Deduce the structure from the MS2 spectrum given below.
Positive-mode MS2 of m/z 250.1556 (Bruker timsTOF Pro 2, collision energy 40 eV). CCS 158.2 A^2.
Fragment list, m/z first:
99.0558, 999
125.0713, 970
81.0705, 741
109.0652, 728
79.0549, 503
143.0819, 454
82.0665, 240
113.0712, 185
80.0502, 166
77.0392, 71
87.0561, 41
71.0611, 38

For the [M+H]+ case the neutral comes to 250.1556 - 1.0073 = 249.1483 Da.
Within 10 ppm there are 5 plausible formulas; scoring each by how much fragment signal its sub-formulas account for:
C10H20FN3O3 -2.2 ppm, 32%
C13H19N3O2 +2.4 ppm, 76%
C11H24NO3P -4.2 ppm, 11%
C12H24ClNO2 -4.9 ppm, 0%
C8H20ClN7 +5.8 ppm, 0%
C13H19N3O2 explains the most fragment signal, so it is taken as the formula (+2.4 ppm, 6 rings plus double bonds).
Fragment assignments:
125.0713 C6H9N2O+, loss of C7H11NO
113.0712 C5H9N2O+, loss of C8H11NO
109.0652 C7H9O+, loss of C6H11N3O
99.0558 C4H7N2O+, loss of C9H13NO
82.0665 C5H8N+, loss of C8H12N2O2
81.0705 C6H9+, loss of C7H11N3O2
80.0502 C5H6N+, loss of C8H14N2O2
79.0549 C6H7+, loss of C7H13N3O2
77.0392 C6H5+, loss of C7H15N3O2
Structural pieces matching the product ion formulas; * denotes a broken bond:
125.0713 *CC(C*)N1CCNC1=O
109.0652 *C(=O)C1C2CCCC21
99.0558 *C(*)N1CCNC1=O
81.0705 *C1C2CCCC12
The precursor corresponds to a C13H19N3O2 species with structure O=C(C1C2CCCC21)N1CC(N2CCNC2=O)C1.
